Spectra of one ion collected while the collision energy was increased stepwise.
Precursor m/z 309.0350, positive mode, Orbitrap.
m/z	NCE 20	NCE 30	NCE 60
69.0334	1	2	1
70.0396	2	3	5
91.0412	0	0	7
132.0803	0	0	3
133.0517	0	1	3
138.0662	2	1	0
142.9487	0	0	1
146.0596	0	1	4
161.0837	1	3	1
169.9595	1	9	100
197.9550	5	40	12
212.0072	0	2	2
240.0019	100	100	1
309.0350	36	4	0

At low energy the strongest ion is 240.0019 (C10H11BrNO+), but at high energy 169.9595 (C6H5BrN+) outgrows it.
How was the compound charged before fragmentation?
[M+H]+
Q: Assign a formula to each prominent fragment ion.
240.0019 C10H11BrNO+, 197.9550 C7H5BrNO+, 169.9595 C6H5BrN+
Which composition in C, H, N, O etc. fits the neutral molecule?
C12H13BrN4O
Putative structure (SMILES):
CC(Cn1cncn1)C(=O)Nc1ccc(Br)cc1
